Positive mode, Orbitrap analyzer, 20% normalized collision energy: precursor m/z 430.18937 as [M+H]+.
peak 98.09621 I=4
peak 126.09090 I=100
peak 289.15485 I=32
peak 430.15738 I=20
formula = C23H28ClN3O3
fragments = 289.15485 C16H21N2O3+; 126.09090 C7H12NO+; 98.09621 C6H12N+
name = N1-(3-CHLORO-4-METHYLPHENYL)-N4-[(3-METHOXYPHENYL)METHYL]-4-METHYLPIPERIDINE-1,4-DICARBOXAMIDE
smiles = COc1cccc(CNC(=O)C2(C)CCN(C(=O)Nc3ccc(C)c(Cl)c3)CC2)c1
